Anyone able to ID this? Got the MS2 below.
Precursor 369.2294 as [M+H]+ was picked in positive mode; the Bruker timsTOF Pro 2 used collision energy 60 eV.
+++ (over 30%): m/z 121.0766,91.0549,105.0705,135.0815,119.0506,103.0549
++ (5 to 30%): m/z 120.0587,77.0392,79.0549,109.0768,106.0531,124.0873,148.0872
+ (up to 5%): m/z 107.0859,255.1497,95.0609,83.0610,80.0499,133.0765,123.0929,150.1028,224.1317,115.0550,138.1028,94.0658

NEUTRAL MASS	368.2212
PRECURSOR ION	C21H29N4O2+
FRAGMENTS	135.0815 C9H11O+; 121.0766 C7H9N2+; 119.0506 C8H7O+; 105.0705 C8H9+; 91.0549 C7H7+
DIAGNOSTIC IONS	91.0549 = benzyl/tropylium, 77.0392 = phenyl
FORMULA	C21H28N4O2
RDBE	10
GROUPS	amide, methoxy, tertiary amine, benzene ring, pyrrolidine, imidazole
SMILES	COCc1ccc(CN2CC(NC(=O)C3CC3)C(c3nccn3C)C2)cc1
